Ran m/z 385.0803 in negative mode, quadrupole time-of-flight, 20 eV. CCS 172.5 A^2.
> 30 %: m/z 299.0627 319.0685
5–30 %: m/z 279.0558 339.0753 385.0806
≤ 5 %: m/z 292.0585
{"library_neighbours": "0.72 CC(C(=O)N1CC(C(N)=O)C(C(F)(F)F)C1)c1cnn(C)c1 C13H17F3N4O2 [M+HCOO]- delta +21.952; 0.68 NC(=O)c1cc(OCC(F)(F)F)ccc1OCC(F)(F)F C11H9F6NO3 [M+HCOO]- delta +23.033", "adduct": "[M+HCOO]-", "candidate_formulas": "C11H15F3N4O3S (+1.2 ppm), C8H13F5N4O5 (+4.4 ppm), C8H15Cl2FN10 (-6.3 ppm), C9H15ClF2N8S (+7.1 ppm); 99 CHNOPSFCl formulas within 10 ppm", "formula": "C11H15F3N4O3S", "fragments": "339.0753 C11H14F3N4O3S-, 319.0685 C11H13F2N4O3S-, 279.0558 C11H11N4O3S-", "smiles": "CC1CN(S(=O)(=O)c2cnn(CC(F)(F)F)c2)CC1C(N)=O", "name": "(3S,4S)-4-methyl-1-{[1-(2,2,2-trifluoroethyl)-1H-pyrazol-4-yl]sulfonyl}pyrrolidine-3-carboxamide"}
